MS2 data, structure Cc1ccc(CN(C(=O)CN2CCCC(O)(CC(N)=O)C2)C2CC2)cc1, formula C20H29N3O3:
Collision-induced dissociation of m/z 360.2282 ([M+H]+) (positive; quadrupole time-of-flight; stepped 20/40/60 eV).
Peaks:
n m/z Int. annotation
1 105.0708 16 C8H9+
2 112.0766 13 C6H10NO+
3 124.0765 7 C7H10NO+
4 136.0766 21 C8H10NO+
5 153.1030 34 C8H13N2O+
6 171.1138 58 C8H15N2O2+
7 342.2184 16 C20H28N3O2+
8 360.2296 100 C20H30N3O3+
CCS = 191.8
